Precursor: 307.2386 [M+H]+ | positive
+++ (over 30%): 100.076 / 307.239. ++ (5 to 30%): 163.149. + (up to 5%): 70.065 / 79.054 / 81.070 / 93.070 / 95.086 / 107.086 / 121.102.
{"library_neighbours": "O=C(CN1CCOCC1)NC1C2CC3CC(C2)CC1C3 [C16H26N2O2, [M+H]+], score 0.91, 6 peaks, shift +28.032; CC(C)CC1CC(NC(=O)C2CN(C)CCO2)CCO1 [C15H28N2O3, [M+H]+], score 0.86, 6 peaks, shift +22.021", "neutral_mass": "306.2307", "candidate_formulas": "C15H31FN2O3 (-1.8 ppm), C18H30N2O2 (+1.9 ppm), C17H35ClO2 (-4.0 ppm), C11H27FN8O (+7.0 ppm), C15H34N2O2S (-9.1 ppm); 10 CHNOPSFCl formulas within 10 ppm", "formula": "C18H30N2O2", "rdbe": "5", "smiles": "CC(NC(=O)CN1CCOCC1)C12CC3CC(CC(C3)C1)C2", "name": "N-[1-(adamantan-1-yl)ethyl]-2-(morpholin-4-yl)acetamide", "instrument": "Bruker timsTOF Pro 2", "collision_energy": "stepped 20/40/60 eV", "ccs": "183.3"}
